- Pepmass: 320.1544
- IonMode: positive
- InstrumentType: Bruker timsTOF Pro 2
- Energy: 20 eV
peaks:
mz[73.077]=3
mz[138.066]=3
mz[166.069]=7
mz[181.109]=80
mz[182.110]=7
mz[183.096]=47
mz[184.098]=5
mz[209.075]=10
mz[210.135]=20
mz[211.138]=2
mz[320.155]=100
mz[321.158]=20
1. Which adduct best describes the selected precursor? [M+H]+
2. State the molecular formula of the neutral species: C15H21N5OS
3. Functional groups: tertiary amine; urea; thiophene; pyrazole
4. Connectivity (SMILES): Cc1nn(C)cc1NC(=O)NCCN1CCc2sccc2C1
5. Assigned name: 3-(1,3-dimethyl-1H-pyrazol-4-yl)-1-(2-{4H,5H,6H,7H-thieno[3,2-c]pyridin-5-yl}ethyl)urea
